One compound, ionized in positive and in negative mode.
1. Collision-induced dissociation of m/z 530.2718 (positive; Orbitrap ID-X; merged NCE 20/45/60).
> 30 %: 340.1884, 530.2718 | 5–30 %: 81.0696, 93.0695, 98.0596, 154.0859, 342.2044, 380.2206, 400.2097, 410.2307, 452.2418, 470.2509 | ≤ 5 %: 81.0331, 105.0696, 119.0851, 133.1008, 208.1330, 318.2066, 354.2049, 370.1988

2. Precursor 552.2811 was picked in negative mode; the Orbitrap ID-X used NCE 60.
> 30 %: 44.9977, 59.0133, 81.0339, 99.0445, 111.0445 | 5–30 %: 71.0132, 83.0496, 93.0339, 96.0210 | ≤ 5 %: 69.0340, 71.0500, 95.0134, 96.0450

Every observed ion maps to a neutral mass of 507.2826 from 530.2718 as [M+Na]+, 507.2829 from 552.2811 as [M+HCOO]-.
formula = C27H41NO8
fragments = from the [M+HCOO]- precursor, 111.0445 C6H7O2-; 99.0445 C5H7O2-; 81.0339 C5H5O-; 59.0133 C2H3O2-; 44.9977 CHO2-
np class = Fatty acids > Fatty amides > N-acyl amines
smiles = CC(=O)OC(C)C=CC(=O)NC1CC(C)C(CC=C(C)C=CC2OC(C)(O)CC3(CO3)C2O)OC1C
